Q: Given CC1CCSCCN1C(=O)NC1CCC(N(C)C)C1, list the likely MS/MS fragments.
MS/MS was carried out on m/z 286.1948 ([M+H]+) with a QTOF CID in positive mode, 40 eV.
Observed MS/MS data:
67.0549 3 C5H7+
87.0267 3 C4H7S+
104.0173 25 C3H6NOS+
112.1129 16 C7H14N+
115.0585 9 C6H11S+
116.0172 8 C4H6NOS+
132.0849 13 C6H14NS+
155.1189 100 C8H15N2O+
158.0641 2 C7H12NOS+
